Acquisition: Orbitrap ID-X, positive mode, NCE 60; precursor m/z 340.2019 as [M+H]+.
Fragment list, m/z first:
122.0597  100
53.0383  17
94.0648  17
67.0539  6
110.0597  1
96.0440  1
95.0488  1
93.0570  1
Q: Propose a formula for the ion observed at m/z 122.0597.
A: C7H8NO+
Q: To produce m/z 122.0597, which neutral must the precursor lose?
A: C13H18N2O
Q: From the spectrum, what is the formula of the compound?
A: C20H25N3O2
Q: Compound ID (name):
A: 1-{4-[(6-METHOXYPYRIDIN-3-YL)METHYL]PIPERAZIN-1-YL}-3-PHENYLPROPAN-1-ONE
Q: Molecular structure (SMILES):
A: COc1ccc(CN2CCN(C(=O)CCc3ccccc3)CC2)cn1
